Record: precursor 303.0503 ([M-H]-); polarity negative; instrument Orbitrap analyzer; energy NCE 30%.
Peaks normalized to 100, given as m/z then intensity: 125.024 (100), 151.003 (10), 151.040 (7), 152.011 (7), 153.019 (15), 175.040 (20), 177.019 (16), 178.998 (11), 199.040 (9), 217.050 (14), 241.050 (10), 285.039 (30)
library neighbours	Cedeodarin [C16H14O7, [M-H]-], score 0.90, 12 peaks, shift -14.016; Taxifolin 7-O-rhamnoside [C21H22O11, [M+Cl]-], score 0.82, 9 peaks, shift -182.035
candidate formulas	C11H16F4OS2 (-1.0 ppm), C9H13N4O6P (+1.0 ppm), C15H12O7 (-2.4 ppm), C11H17ClN4S2 (-2.4 ppm), C9H21O5PS2 (+2.5 ppm); 32 CHNOPSFCl formulas within 5 ppm
formula	C15H12O7
